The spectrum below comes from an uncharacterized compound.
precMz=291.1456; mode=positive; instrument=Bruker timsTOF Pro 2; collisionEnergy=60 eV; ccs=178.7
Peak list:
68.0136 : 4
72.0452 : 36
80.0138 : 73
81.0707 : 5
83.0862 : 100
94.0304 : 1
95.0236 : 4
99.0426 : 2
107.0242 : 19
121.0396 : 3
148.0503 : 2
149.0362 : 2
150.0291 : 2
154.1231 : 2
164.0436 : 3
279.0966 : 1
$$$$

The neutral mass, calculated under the [M+H]+ assumption, is 291.1456 - 1.0073 = 290.1383 Da.
The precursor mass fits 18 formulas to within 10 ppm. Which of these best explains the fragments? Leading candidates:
C14H18N4O3 +1.5 ppm, 100%
C9H19ClN8O +4.4 ppm, 90%
C8H19N8O2P +5.0 ppm, 98%
C12H17F3N4O +9.9 ppm, 98%
Equal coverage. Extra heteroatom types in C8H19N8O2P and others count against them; C14H18N4O3 stands (+1.5 ppm, RDBE 8).
Annotated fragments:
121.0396 C6H5N2O+, loss of C8H14N2O2
107.0242 C5H3N2O+, loss of C9H16N2O2
95.0236 C4H3N2O+, loss of C10H16N2O2
83.0862 C6H11+, loss of C8H8N4O3
81.0707 C6H9+, loss of C8H10N4O3
72.0452 C3H6NO+, loss of C11H13N3O2
68.0136 C3H2NO+, loss of C11H17N3O2
Matched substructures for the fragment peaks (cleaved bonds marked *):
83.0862 *C1CCCCC1
81.0707 *C1CCCCC1
72.0452 *CCC(=O)N*
68.0136 *CCC(=O)N*
Compound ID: 3-(5-cyano-2,4-dioxo-1,2,3,4-tetrahydropyrimidin-1-yl)-N-cyclohexylpropanamide; molecular formula C14H18N4O3; SMILES n1(CCC(=O)NC2CCCCC2)cc(C#N)c(=O)[nH]c1=O
